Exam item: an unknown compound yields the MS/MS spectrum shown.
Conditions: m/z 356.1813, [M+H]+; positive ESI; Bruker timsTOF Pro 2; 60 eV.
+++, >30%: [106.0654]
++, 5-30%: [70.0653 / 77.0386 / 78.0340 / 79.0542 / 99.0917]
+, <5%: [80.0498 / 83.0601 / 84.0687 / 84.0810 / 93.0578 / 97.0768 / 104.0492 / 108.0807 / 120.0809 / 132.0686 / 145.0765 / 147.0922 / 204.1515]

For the [M+H]+ case the neutral comes to 356.1813 - 1.0073 = 355.1740 Da.
Formula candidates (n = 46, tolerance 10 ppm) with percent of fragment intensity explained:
C16H25N3O6 -0.9 ppm, 100%
C15H20F3N7 +2.2 ppm, 100%
C17H29N3OS2 -3.3 ppm, 100%
C17H21N7O2 -4.6 ppm, 100%
C12H21N9O4 +6.7 ppm, 100%
Peak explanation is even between C15H20F3N7 and C16H25N3O6. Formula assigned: C15H20F3N7 (+2.2 ppm, RDBE 8).
The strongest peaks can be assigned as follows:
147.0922 C9H11N2+, loss of C6H10F3N5
106.0654 C7H8N+, loss of C8H13F3N6
99.0917 C5H11N2+, loss of C10H10F3N5
84.0687 C4H8N2+, loss of C11H13F3N5
80.0498 C5H6N+, loss of C10H15F3N6
79.0542 C6H7+, loss of C9H14F3N7
78.0340 C5H4N+, loss of C10H17F3N6
77.0386 C6H5+, loss of C9H16F3N7
70.0653 C4H8N+, loss of C11H13F3N6
Proposed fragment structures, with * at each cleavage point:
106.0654 *C(C)c1cccnc1
99.0917 *CN1CCN(*)CC1
84.0687 *N1CCN(*)CC1
80.0498 *c1cccnc1
What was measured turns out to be FC(F)(F)Cn1nnnc1CN1CCN(C(C)c2cccnc2)CC1, i.e. C15H20F3N7.
